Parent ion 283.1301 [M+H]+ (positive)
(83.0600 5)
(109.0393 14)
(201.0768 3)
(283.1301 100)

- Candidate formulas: C14H14N6O (-0.3 ppm), C14H22N2S2 (+1.4 ppm), C9H14F4N6 (+4.3 ppm), C11H15FN6O2 (-4.4 ppm); 13 CHNOPSFCl formulas within 5 ppm
- Suggest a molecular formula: C14H14N6O
- Write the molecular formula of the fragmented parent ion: C14H15N6O+
- Can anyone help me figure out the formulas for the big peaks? 201.0768 C10H9N4O+, 109.0393 C5H5N2O+, 83.0600 C4H7N2+
- Can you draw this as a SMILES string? Cc1nc(-c2cccc(NC(=O)c3cnn(C)c3)c2)n[nH]1
- Which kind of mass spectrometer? Orbitrap ID-X
- Which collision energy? 20% (normalized)
